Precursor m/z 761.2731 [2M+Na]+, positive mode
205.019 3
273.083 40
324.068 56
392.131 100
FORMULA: C16H18F3N5O2
INSTRUMENT: Bruker timsTOF Pro 2
COLLISION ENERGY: 60 eV
CCS: 256.1
